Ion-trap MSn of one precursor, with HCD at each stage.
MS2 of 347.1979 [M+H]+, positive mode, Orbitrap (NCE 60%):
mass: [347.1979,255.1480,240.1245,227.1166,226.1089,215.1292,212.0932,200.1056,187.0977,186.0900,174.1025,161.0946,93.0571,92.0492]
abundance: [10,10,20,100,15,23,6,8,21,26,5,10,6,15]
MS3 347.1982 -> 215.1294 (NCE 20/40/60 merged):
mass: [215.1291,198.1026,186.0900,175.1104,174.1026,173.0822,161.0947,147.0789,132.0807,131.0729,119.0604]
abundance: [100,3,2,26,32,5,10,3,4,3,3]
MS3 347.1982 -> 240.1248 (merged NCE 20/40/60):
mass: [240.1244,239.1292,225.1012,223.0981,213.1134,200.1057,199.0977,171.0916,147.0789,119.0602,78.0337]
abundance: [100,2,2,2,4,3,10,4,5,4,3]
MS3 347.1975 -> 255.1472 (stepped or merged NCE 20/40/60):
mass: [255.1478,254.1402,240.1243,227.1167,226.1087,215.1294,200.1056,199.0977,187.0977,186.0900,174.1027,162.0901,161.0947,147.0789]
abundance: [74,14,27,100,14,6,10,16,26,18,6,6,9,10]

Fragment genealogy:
C20H23N6+ -(C7H9N)-> C13H14N5+
C20H23N6+ -(C6H6N)-> C14H17N5+
{"formula": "C20H22N6", "smiles": "CCCc1cc(NCc2cccnc2)n2nc3nc(C)cc(C)c3c2n1", "name": "8,10-dimethyl-2-propyl-N-(pyridin-3-ylmethyl)pyrido[2',3':3,4]pyrazolo[1,5-a]pyrimidin-4-amine"}
